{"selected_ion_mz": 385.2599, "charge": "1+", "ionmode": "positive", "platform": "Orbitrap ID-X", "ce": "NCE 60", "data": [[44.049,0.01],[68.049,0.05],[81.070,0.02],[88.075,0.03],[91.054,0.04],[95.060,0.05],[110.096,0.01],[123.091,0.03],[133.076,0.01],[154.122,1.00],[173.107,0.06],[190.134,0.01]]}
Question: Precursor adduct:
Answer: [M+H]+
Question: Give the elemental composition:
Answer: C22H32N4O2
Question: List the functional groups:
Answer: amide; tertiary amine; morpholine; pyrrolidine; pyrazole
Question: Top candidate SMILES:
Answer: Cn1nccc1C1=CC2CCC(C1)N2C(=O)CC1(N2CCOCC2)CCCC1
